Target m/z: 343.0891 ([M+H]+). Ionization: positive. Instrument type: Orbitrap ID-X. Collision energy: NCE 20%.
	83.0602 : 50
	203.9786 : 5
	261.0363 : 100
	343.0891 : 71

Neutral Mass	342.0820
Formula	C13H18N4O3S2
Fragments	261.0363 C9H13N2O3S2+, 203.9786 C6H6NO3S2+, 83.0602 C4H7N2+
Smiles	Cc1cc(S(N)(=O)=O)sc1C(=O)NCCCn1ccnc1C
